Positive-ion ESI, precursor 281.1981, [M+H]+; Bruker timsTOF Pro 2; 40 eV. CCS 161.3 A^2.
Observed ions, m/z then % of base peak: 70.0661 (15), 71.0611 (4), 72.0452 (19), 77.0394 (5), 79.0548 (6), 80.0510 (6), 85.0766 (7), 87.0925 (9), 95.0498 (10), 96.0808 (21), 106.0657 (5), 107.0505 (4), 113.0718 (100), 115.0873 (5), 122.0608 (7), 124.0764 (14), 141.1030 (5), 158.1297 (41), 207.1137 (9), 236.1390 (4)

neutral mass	280.1899
precursor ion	C14H25N4O2+
diagnostic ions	70.0661 = pyrrolinium (proline/pyrrolidine immonium)
formula	C14H24N4O2
rdbe	5
groups	amide, secondary amine, urea, piperazine, pyrrolidine
smiles	CN(C)C(=O)N1CCN(C(=O)C2CC23CCNC3)CC1
